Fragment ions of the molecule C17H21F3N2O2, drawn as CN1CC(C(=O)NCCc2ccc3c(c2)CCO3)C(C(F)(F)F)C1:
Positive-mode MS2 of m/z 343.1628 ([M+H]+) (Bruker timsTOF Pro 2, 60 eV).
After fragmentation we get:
TALL: m/z 91.055 / 112.056 / 128.063 / 147.081 / 152.069
MEDIUM: m/z 82.066 / 89.021 / 107.050 / 109.027 / 117.070 / 119.086 / 127.055 / 130.047 / 132.059 / 137.022 / 150.053
